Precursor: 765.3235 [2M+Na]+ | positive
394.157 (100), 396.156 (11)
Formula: C20H25N3O2S
Precursor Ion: C40H50N6NaO4S2+
Rdbe: 10
Instrument: Bruker timsTOF Pro 2
Collision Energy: stepped 20/40/60 eV
Ccs: 270.8
